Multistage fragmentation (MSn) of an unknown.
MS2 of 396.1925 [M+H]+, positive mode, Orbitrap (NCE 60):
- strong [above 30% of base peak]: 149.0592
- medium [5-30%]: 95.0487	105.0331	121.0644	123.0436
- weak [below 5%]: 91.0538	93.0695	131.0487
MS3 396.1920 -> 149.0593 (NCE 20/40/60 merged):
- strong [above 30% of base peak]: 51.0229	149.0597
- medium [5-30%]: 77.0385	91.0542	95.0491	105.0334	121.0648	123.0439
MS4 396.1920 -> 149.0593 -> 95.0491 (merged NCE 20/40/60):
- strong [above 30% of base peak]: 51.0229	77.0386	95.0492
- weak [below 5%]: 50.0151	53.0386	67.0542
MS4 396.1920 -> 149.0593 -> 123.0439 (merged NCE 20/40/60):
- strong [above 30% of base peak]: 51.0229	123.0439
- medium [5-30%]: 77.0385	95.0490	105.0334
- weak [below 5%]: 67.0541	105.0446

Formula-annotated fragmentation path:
C22H26N3O4+ -(C13H17N3O2)-> C9H9O2+ -(C3H2O)-> C6H7O+
C22H26N3O4+ -(C13H17N3O2)-> C9H9O2+ -(C2H2)-> C7H7O2+
Question: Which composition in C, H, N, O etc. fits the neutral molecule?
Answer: C22H25N3O4
Question: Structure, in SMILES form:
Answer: O=C(NCc1ccc2c(c1)OCCO2)NC1CCN(C(=O)c2ccccc2)CC1
